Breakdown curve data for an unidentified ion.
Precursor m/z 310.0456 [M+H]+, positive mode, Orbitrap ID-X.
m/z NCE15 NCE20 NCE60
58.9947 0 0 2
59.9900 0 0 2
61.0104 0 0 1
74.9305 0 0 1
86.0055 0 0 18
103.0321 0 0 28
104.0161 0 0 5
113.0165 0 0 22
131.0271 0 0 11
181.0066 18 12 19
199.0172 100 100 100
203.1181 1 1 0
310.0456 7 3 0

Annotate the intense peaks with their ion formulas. 199.0172 C10H2FN3O+, 181.0066 C7H5N2O2S+, 113.0165 C4H5N2S+. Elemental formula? C13H9F2N3O2S. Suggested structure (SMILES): O=C(Nc1c(F)cccc1F)c1cnc2n(c1=O)CCS2.
